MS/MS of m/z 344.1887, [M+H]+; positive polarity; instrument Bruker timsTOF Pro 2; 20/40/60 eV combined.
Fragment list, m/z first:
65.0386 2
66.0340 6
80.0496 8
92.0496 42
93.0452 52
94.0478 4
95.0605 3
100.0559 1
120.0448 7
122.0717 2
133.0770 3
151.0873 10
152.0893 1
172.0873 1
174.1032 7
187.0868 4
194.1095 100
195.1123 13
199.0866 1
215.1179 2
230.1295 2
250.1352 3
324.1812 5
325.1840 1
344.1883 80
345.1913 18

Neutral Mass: 343.1808
Precursor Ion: C18H23FN5O+
Fragments: 324.1812 C18H22N5O+; 194.1095 C10H13FN3+; 151.0873 C8H11N2O+; 120.0448 C7H6NO+; 93.0452 C5H5N2+; 92.0496 C6H6N+; 80.0496 C5H6N+; 66.0340 C4H4N+
Neutral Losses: FH (hydrogen fluoride) to 324.1812
Formula: C18H22FN5O
Rdbe: 10
Groups: amide, tertiary amine, pyridine, pyrrolidine, pyrimidine
Smiles: N1(Cc2cncnc2)CC(F)CC1CN(C)C(=O)c1ncccc1C
Name: N-{[(2S,4S)-4-fluoro-1-[(pyrimidin-5-yl)methyl]pyrrolidin-2-yl]methyl}-N,3-dimethylpyridine-2-carboxamide
